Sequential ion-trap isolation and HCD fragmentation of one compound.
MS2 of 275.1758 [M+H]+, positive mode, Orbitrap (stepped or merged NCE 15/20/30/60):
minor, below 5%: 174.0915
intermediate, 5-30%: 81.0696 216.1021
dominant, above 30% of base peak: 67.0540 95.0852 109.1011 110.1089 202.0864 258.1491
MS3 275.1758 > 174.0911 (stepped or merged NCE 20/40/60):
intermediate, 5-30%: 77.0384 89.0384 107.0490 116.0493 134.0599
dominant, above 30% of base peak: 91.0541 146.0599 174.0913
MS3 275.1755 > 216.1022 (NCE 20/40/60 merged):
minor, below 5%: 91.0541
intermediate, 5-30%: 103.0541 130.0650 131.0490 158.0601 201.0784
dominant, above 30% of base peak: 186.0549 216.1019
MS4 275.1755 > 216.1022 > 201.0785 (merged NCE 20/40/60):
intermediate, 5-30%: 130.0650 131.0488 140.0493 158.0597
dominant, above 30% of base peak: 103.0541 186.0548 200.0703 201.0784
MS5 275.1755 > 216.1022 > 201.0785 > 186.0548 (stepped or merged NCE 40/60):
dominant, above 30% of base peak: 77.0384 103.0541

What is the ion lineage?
C16H23N2O2+ -(C5H11NO)-> C11H12NO+
C16H23N2O2+ -(C3H9N)-> C13H14NO2+ -(CH3)-> C12H11NO2+ -(CH3)-> C11H8NO2+
formula	C16H22N2O2
smiles	COc1cc(OC2C(C)(C)C(N)C2(C)C)ccc1C#N
